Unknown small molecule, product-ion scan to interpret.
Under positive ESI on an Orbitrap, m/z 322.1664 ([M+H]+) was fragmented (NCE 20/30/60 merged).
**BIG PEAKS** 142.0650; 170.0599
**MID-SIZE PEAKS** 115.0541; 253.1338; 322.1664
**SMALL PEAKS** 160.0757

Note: [M+H]+ assumed; M = 322.1664 - 1.0073 = 321.1591 Da.
Mass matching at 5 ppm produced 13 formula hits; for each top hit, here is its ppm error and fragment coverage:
C10H21ClFN9 -0.4 ppm, 63%
C18H19N5O +0.5 ppm, 100%
C15H20FN5O2 -3.1 ppm, 100%
C7H22ClF2N9O -3.9 ppm, 86%
C16H24N3O2P -4.6 ppm, 96%
Coverage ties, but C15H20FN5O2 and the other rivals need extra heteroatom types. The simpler C18H19N5O is right (+0.5 ppm; RDBE 12).
Going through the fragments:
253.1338 C16H17N2O+, loss of C2H3N3
170.0599 C11H8NO+, loss of C7H12N4
160.0757 C10H10NO+, loss of C8H10N4
142.0650 C10H8N+, loss of C8H12N4O
Likely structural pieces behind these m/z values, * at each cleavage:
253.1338 *CC1CCCN1C(=O)c1ccc(-n2cccc2)cc1
170.0599 *C(=O)c1ccc(-n2cccc2)cc1
142.0650 *c1ccc(-n2cccc2)cc1
On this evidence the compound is 2-({1-[4-(1H-pyrrol-1-yl)benzoyl]pyrrolidin-2-yl}methyl)-2H-1,2,3-triazole (C18H19N5O), SMILES O=C(c1ccc(-n2cccc2)cc1)N1CCCC1Cn1nccn1.
